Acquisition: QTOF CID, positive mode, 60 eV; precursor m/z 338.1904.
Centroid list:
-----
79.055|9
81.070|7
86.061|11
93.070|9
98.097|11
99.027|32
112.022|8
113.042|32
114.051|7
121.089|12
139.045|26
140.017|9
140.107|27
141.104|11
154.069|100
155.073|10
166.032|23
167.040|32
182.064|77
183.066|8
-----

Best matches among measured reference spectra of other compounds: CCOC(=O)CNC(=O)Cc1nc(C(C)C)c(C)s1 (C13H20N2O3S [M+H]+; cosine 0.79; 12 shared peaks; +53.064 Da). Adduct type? [M+H]+. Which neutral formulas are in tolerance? C17H27N3O2S (+2.2 ppm), C14H25F2N3O4 (+5.4 ppm), C14H29Cl2N5 (+9.3 ppm); 30 CHNOPSFCl formulas within 10 ppm. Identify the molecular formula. C17H27N3O2S. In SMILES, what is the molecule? CC(=O)N1CCN(C(=O)Cc2nc(C(C)C)c(C)s2)C(C)(C)C1.
